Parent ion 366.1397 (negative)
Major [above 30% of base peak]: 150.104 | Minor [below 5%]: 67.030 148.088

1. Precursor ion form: [M-H]-
2. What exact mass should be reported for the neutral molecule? 367.1467
3. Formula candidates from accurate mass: C19H21N5OS (+0.8 ppm), C12H23F5N3O2P (+5.9 ppm), C11H19F6N5O2 (+7.3 ppm), C19H26FNOS2 (+8.1 ppm); 74 CHNOPSFCl formulas within 10 ppm
4. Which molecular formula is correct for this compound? C19H21N5OS
5. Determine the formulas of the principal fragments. 150.104 C8H12N3-, 148.088 C8H10N3-
6. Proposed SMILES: O=C(NCc1csc(-c2ccccc2)n1)N1CCCCC1c1cc[nH]n1
7. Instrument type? Bruker timsTOF Pro 2
8. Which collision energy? 40 eV
9. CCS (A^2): 203.6
